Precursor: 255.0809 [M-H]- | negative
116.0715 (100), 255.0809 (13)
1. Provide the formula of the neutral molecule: C11H16N2O3S
2. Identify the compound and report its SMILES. C(C(=O)N(C)C(CC)C(=O)O)c1csc(C)n1
3. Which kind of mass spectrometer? Orbitrap ID-X, MSn scans merged into one pseudo-MS2
4. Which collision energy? NCE 15/20/40/60 merged
